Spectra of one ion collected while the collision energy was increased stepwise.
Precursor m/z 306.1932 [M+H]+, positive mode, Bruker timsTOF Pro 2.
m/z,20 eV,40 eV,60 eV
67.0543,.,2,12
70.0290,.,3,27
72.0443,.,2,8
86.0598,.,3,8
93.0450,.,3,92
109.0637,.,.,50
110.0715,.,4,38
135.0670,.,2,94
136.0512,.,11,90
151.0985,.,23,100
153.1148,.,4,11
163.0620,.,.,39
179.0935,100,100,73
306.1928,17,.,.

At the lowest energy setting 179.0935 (C8H11N4O+) is the base peak; at the highest, 151.0985 (C7H11N4+) is.
1. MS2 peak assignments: 179.0935 C8H11N4O+, 163.0620 C7H7N4O+, 151.0985 C7H11N4+, 136.0512 C6H6N3O+, 135.0670 C6H7N4+, 110.0715 C5H8N3+, 109.0637 C7H9O+, 93.0450 C5H5N2+
2. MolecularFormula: C15H23N5O2
3. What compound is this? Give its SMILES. Cc1cc(NC(=O)N2CCOCC2C2CC2)c(N(C)C)nn1
